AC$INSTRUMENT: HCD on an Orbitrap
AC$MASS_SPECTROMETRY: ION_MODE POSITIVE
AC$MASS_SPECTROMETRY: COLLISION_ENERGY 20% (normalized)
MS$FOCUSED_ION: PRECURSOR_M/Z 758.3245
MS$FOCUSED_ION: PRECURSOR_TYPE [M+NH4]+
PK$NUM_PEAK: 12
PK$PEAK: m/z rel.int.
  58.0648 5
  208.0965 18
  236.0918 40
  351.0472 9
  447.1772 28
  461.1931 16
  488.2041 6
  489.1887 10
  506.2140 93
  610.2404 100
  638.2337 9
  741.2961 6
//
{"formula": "C37H48N4O8S2", "smiles": "CCCCC1(CCCC)CN(c2ccccc2)c2cc(SC)c(OCC(=O)NC(C(=O)NC(CC)C(=O)O)c3ccc(O)cc3)cc2S(=O)(=O)N1", "name": "Odevixibat"}
